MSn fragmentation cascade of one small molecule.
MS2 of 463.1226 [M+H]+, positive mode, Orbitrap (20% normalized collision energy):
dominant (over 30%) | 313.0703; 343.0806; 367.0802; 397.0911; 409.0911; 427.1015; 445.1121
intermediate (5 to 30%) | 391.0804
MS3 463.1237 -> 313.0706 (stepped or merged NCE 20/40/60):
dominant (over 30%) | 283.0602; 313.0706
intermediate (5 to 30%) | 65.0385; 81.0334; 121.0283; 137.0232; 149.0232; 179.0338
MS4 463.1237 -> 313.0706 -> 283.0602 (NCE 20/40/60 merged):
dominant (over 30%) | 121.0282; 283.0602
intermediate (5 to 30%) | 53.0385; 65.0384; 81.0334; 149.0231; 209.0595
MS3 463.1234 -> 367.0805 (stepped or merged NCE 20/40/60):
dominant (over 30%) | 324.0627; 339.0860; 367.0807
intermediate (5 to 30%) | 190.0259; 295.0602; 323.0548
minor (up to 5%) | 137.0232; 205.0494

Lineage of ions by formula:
C22H23O11+ -(C5H10O5)-> C17H13O6+ -(CH2O)-> C16H11O5+
C22H23O11+ -(C2H8O4)-> C20H15O7+
1. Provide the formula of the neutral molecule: C22H22O11
2. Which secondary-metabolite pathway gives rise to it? Shikimates and Phenylpropanoids / Flavonoids / Flavones
3. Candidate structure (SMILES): COc1cc2oc(-c3ccc(O)c(O)c3)cc(=O)c2c(O)c1C1OC(CO)C(O)C(O)C1O
4. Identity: Swertiajaponin
